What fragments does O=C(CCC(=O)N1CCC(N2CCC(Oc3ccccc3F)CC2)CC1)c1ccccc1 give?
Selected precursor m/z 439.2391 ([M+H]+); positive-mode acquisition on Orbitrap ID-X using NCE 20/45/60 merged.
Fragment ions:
55.0541 (2), 56.0494 (4), 84.0806 (19), 105.0333 (30), 115.0541 (9), 117.0697 (5), 124.1120 (7), 133.0647 (31), 161.0598 (100), 196.1135 (10), 208.1137 (2), 279.1875 (6), 439.2390 (93)
